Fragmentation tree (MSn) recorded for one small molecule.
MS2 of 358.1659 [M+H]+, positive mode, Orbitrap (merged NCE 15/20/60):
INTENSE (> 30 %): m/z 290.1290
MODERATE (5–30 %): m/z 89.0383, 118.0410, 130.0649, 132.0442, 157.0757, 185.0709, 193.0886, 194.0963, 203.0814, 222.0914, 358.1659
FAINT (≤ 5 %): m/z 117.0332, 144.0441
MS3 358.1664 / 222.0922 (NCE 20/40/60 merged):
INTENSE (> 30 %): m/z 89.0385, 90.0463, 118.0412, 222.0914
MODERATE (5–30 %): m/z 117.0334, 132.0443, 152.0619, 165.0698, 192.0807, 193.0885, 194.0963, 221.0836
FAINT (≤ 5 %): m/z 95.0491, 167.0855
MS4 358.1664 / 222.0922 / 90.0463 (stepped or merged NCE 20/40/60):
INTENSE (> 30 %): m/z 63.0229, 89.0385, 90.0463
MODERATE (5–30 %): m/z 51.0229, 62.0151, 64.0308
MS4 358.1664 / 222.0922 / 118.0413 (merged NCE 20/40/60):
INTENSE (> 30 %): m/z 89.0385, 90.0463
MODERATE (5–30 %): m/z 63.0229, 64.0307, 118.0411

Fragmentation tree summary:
C21H20N5O+, minus C6H8N4 gives C15H12NO+, minus C8H6NO gives C7H6+
C21H20N5O+, minus C6H8N4 gives C15H12NO+, minus C7H6N gives C8H6O+
Formula: C21H19N5O
Smiles: O=C(Nc1ccc(Cn2ccnc2)cc1)c1cccc(Cn2ccnc2)c1
